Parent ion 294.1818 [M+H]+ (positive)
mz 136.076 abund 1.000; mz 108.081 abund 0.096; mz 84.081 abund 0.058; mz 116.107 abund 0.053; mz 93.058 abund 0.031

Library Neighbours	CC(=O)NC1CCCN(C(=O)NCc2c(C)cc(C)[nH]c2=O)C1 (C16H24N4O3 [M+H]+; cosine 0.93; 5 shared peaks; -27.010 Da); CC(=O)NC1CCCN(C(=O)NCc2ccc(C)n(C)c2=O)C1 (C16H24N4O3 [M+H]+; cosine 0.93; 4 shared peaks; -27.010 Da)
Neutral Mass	293.1739
Formula	C15H23N3O3
Precursor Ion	C15H24N3O3+
Fragments	136.076 C8H10NO+; 116.107 C6H14NO+; 108.081 C7H10N+; 93.058 C6H7N+; 84.081 C5H10N+
Smiles	COCCN(C(=O)NCc1c(C)cc(C)[nH]c1=O)C1CC1
Instrument	Bruker timsTOF Pro 2
Collision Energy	40 eV
Ccs	168.8
